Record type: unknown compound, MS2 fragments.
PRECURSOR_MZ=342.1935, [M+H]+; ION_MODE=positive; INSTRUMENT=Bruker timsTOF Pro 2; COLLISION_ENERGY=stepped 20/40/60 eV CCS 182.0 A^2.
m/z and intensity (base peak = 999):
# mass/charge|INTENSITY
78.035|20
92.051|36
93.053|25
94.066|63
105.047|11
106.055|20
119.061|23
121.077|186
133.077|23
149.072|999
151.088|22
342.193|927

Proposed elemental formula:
C18H23N5O2
Substructures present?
amide; aniline nitrogen; pyridine; pyrrolidine
What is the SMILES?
Cc1nnc(C23CCCC2CN(C(=O)c2cnccc2N(C)C)C3)o1
